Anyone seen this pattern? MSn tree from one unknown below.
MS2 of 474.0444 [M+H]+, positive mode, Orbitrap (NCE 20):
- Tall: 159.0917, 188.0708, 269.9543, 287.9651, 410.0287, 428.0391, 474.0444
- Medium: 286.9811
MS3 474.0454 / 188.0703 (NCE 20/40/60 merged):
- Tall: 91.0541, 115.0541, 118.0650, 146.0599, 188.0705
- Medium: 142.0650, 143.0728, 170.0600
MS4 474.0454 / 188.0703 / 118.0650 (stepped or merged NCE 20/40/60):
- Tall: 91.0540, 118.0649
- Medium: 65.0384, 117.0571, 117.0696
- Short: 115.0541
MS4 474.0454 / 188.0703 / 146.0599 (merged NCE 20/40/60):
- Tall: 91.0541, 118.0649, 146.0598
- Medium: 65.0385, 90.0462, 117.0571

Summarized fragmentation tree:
C22H18Cl2N3O3S+, minus C11H8Cl2N2OS gives C11H10NO2+, minus C3H2O2 gives C8H8N+
C22H18Cl2N3O3S+, minus C11H8Cl2N2OS gives C11H10NO2+, minus C2H2O gives C9H8NO+
FORMULA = C22H17Cl2N3O3S
SMILES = O=C(Cc1csc(-c2c(Cl)cccc2Cl)n1)NC(Cc1c[nH]c2ccccc12)C(=O)O
